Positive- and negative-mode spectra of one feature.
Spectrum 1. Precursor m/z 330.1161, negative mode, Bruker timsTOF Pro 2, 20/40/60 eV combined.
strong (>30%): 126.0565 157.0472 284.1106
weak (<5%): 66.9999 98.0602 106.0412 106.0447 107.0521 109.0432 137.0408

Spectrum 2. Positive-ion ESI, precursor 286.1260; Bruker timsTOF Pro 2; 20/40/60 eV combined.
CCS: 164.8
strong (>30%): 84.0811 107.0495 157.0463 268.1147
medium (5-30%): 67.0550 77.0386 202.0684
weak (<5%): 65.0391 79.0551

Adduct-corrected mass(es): 285.1179 from 330.1161 as [M+HCOO]-; 285.1187 from 286.1260 as [M+H]+.
{"formula": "C14H17F2NO3", "fragments": "from the [M+HCOO]- precursor, 284.1106 C14H16F2NO3-; 157.0472 C8H7F2O-; 126.0565 C6H8NO2-", "smiles": "O=C(Cc1ccc(OC(F)F)cc1)NCC1(O)CCC1"}
